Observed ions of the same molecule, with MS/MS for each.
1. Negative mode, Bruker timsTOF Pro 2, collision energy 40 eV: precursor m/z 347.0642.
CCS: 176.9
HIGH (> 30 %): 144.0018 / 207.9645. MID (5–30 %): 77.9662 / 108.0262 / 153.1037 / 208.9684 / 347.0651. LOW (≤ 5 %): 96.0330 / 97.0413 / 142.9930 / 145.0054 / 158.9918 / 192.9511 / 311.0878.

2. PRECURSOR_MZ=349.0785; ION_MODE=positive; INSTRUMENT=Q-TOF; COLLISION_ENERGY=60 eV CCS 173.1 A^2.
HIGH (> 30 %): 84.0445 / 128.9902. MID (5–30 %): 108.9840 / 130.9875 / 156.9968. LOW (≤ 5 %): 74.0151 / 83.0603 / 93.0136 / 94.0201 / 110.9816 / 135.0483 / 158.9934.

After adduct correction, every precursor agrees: 348.0715 from 347.0642 as [M-H]-; 348.0712 from 349.0785 as [M+H]+.
Question: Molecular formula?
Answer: C14H18ClFN2O3S
Question: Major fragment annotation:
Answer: from the [M-H]- precursor, 207.9645 C6H4ClFNO2S-; 153.1037 C8H13N2O-; 97.0413 C4H5N2O-; 77.9662 NO2S-
Question: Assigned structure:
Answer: CC(C)(C)N1CC(NS(=O)(=O)c2cc(F)ccc2Cl)CC1=O
